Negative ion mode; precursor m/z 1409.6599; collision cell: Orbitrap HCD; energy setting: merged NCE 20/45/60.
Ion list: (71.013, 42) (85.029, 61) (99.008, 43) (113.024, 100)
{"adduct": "[M-H]-", "formula": "C66H106O32", "groups": "carboxylic acid; ester; alcohol; glycoside", "smiles": "CC1OC(OC2C(C)OC(OC3C(OC(=O)C45CCC(C)(C)CC4C4=CCC6C7(C)CCC(OC8OC(C(=O)O)C(O)C(O)C8OC8OC(CO)C(O)C(OC9OC(C)C(O)C(O)C9O)C8O)C(C)(CO)C7CCC6(C)C4(C)CC5)OC(CO)C(O)C3O)C(O)C2O)C(O)C(O)C1O"}
